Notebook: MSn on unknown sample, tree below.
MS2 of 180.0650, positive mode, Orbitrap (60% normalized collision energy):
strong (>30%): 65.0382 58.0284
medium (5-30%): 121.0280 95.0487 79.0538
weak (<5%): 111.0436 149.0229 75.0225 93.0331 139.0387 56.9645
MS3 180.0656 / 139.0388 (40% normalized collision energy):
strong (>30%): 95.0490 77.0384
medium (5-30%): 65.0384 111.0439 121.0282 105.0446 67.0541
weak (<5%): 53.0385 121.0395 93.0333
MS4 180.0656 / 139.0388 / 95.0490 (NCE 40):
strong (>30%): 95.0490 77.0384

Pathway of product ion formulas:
C9H10NO3+, minus C2H3N gives C7H7O3+, minus CO2 gives C6H7O+
So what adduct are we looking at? [M+H]+
Neutral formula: C9H9NO3
Resolved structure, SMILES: CNC(=O)c1cccc(C(=O)O)c1
Compound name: 3-(methylcarbamoyl)benzoic Acid
